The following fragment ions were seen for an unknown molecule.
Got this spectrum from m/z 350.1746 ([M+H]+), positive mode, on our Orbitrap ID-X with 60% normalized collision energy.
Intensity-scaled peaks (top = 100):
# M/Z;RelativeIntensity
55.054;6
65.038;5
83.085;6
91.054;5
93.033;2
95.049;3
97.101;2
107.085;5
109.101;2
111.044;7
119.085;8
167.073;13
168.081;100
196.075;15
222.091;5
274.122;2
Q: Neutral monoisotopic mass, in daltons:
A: 349.1678
Q: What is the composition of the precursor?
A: C22H24NO3+
Q: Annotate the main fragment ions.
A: 196.075 C13H10NO+; 168.081 C12H10N+; 167.073 C12H9N+; 119.085 C9H11+; 111.044 C6H7O2+; 83.085 C6H11+; 65.038 C5H5+; 55.054 C4H7+
Q: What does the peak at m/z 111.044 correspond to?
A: C6H7O2+
Q: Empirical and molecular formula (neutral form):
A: C22H23NO3
Q: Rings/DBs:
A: 12
Q: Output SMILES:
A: CC12CCC(C(=O)N(c3ccccc3)c3ccccc3)(OC1=O)C2(C)C
